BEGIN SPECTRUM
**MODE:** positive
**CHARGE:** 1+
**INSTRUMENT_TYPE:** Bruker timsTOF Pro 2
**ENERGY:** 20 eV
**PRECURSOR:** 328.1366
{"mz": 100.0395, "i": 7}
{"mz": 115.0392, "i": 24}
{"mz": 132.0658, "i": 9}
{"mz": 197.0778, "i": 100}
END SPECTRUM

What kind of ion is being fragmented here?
[M+H]+
How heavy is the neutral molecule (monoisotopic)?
327.1282
Candidate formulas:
C10H23FN5O2PS (-0.3 ppm), C16H19F2NO4 (+3.4 ppm), C11H26ClN5S2 (-7.6 ppm); 45 CHNOPSFCl formulas within 10 ppm
Elemental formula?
C16H19F2NO4
Fragmentation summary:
197.0778 C11H11F2O+, 132.0658 C5H10NO3+, 115.0392 C5H7O3+, 100.0395 C4H6NO2+
From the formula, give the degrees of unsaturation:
7
Proposed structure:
COC(=O)CCC(=O)NC1CCCc2cc(OC(F)F)ccc21
